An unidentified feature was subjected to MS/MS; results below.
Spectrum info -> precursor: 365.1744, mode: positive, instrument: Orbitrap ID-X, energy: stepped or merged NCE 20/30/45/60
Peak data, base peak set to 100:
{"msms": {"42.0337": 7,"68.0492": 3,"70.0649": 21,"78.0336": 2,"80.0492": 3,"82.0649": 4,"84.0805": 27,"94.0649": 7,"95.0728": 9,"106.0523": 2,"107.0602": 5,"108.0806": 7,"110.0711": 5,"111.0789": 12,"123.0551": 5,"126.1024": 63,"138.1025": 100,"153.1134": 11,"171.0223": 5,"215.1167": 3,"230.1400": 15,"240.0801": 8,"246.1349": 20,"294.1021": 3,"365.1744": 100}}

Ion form [M+H]+; neutral M computed as 365.1744 - 1.0073 = 364.1671.
Only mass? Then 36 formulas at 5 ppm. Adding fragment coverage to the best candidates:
C16H24N6O2S -2.8 ppm, 98%
C16H21FN6O3 +3.3 ppm, 95%
C14H18F2N10 -3.5 ppm, 92%
C13H26Cl2N8 +3.8 ppm, 89%
C16H21F5N4 -4.2 ppm, 93%
The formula C16H24N6O2S best accounts for the observed fragments, at -2.8 ppm and RDBE 8.
Breaking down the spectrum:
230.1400 C12H16N5+, loss of C4H9NO2S
138.1025 C7H12N3+, loss of C9H13N3O2S
126.1024 C6H12N3+, loss of C10H13N3O2S
111.0789 C5H9N3+, loss of C11H16N3O2S
70.0649 C4H8N+, loss of C12H17N5O2S; pyrrolinium (proline/pyrrolidine immonium)
We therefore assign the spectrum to CC(C)c1nnc(CNc2ccc(S(=O)(=O)N3CCCC3)cn2)n1C, a compound of formula C16H24N6O2S.
